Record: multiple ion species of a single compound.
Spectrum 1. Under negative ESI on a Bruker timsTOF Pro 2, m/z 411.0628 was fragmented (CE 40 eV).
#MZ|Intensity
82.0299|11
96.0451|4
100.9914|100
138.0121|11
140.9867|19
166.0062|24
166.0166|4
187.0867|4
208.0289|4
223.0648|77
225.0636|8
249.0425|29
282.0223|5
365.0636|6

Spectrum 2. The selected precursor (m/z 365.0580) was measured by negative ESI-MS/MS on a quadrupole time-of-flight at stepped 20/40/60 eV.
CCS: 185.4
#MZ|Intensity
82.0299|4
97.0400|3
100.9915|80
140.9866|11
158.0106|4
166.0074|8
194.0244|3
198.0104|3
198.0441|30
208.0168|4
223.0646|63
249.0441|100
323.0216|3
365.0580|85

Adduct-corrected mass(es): 366.0646 from 411.0628 as [M+HCOO]-; 366.0653 from 365.0580 as [M-H]-.
{"formula": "C16H16Cl2N4O2", "fragments": "from the [M+HCOO]- precursor, 223.0648 C11H12ClN2O-; 166.0062 C8H5ClNO-; 140.9867 C5H2ClN2O-; 138.0121 C7H5ClN-; 100.9914 C3H2ClN2-", "smiles": "O=C(Cn1cc(Cl)cn1)N1CCN(Cc2ccc(Cl)cc2)C(=O)C1"}
